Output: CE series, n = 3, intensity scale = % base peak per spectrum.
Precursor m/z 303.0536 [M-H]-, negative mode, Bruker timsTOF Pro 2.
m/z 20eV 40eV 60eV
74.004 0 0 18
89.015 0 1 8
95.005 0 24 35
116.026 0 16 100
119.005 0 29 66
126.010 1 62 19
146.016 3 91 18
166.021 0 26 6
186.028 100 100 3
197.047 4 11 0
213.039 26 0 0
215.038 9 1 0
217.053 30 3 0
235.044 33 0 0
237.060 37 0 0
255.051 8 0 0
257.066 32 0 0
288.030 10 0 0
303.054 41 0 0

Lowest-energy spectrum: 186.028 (C7H3F3N3-) on top. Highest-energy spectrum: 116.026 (C6H2N3-) on top.
- MS2 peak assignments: 257.066 C10H8F3N4O-, 237.060 C10H7F2N4O-, 235.044 C10H5F2N4O-, 217.053 C10H6FN4O-, 213.039 C8H4F3N4-, 186.028 C7H3F3N3-, 166.021 C7H2F2N3-, 146.016 C7HFN3-
- Identify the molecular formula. C11H11F3N4OS
- What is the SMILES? CSCC(=O)NCc1nnc2ccc(C(F)(F)F)cn12
